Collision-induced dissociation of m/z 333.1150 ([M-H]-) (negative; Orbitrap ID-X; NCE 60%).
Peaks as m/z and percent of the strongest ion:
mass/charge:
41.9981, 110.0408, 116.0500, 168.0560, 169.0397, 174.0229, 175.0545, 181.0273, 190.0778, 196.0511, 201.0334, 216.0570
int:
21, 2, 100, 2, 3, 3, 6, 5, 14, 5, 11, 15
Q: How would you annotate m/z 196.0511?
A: C11H6N3O-
Q: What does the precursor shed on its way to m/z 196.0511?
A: C8H8FN
Q: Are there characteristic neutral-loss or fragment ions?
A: 41.9981 = cyanate
Q: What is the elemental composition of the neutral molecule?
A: C19H15FN4O
Q: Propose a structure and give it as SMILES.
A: Cc1c(C#N)cccc1C(=O)Nc1ccc(-n2ccnc2C)c(F)c1
